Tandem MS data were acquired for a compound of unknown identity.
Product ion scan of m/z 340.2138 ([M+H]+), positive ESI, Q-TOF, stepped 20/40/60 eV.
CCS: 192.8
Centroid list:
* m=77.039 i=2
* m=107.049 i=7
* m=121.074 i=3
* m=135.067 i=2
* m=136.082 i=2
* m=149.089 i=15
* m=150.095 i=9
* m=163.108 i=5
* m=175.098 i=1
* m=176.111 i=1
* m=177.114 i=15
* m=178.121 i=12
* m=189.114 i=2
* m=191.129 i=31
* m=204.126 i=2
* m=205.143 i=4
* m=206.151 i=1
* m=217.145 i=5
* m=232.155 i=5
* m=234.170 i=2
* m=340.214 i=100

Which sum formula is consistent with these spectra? C19H25N5O. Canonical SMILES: Oc1cccc(CN2CCN(c3cc(N4CCCC4)ncn3)CC2)c1.
